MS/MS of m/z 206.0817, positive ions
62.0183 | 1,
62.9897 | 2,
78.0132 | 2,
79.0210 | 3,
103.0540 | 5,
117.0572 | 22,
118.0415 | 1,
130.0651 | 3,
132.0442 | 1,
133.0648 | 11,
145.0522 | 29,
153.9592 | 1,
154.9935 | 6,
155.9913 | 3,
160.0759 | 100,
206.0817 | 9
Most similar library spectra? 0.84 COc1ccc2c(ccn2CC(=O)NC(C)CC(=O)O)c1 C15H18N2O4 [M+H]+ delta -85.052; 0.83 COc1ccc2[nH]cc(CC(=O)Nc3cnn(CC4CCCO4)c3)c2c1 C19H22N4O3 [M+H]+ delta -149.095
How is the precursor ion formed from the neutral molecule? [M+H]+
MolecularFormula: C11H11NO3
Pathway/superclass/class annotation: Alkaloids > Tryptophan alkaloids > Simple indole alkaloids
Structure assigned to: 5-Methoxyindole-3-acetic acid
SMILES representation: COc1ccc2[nH]cc(CC(=O)O)c2c1
Natural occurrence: Solanum lycopersicum
MS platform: Orbitrap ID-X
Which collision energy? stepped or merged NCE 20/30/60
